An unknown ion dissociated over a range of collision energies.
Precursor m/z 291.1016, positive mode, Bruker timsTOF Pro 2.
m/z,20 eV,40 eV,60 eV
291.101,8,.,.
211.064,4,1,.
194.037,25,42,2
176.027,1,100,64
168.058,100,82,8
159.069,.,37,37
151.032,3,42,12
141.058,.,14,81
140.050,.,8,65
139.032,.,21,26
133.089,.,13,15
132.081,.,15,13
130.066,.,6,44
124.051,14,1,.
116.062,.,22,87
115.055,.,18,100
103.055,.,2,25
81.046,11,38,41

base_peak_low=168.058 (C9H11ClN+); base_peak_high=115.055 (C9H7+)
Q: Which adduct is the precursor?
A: [M+H]+
Q: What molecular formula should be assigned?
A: C14H15ClN4O
Q: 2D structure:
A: O=C(NCc1cc[nH]n1)N1CCc2cc(Cl)ccc2C1
